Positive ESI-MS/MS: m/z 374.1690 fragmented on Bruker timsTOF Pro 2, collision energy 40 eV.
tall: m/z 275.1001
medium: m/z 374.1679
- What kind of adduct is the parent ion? [M+Na]+
- Candidate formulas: C17H25N3O5 (+1.0 ppm), C14H26FN3O6 (-2.2 ppm), C8H24F3N9OS (+6.0 ppm), C17H34ClNS2 (-6.7 ppm); 42 CHNOPSFCl formulas within 10 ppm
- What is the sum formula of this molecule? C17H25N3O5
- Exercise: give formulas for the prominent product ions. 275.1001 C12H16N2NaO4+
- Give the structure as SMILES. O=C(CCN1C(=O)CCC1=O)N1CCCC(O)(C(=O)N2CCCC2)C1
